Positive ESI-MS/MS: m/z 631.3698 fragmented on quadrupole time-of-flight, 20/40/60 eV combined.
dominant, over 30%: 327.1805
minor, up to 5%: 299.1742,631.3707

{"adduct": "[2M+Na]+", "formula": "C16H24N4O2", "smiles": "O=C(C1CCCc2[nH]nnc21)N1CC(C)(C)C1C1CCCO1", "name": "4-[3,3-dimethyl-2-(oxolan-2-yl)azetidine-1-carbonyl]-4,5,6,7-tetrahydro-1H-1,2,3-benzotriazole"}
